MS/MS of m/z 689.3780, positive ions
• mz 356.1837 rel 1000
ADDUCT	[2M+Na]+
NEUTRAL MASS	333.1940
FORMULA	C19H27NO4
FRAGMENTS	356.1837 C19H27NNaO4+
INSTRUMENT	Bruker timsTOF Pro 2
COLLISION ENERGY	60 eV
CCS	281.4
